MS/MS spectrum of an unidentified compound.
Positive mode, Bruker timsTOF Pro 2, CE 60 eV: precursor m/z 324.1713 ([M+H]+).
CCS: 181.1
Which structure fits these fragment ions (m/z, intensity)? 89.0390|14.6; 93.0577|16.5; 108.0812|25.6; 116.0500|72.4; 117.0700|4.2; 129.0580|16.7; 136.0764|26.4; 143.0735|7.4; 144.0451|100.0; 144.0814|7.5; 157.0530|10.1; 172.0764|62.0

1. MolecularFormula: C19H21N3O2
2. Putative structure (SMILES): CCn1cc(C(=O)NCc2c(C)cc(C)[nH]c2=O)c2ccccc21
